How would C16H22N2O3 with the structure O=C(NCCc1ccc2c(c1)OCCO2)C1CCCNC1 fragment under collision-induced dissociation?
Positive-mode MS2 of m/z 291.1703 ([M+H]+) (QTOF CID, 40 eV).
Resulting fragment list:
strong (>30%): 84.081 [C5H10N+] 163.076 [C10H11O2+]
medium (5-30%): 91.055 [C7H7+] 112.076 [C6H10NO+]
weak (<5%): 119.049 [C8H7O+] 192.102 [C11H14NO2+] 262.145 [C15H20NO3+]
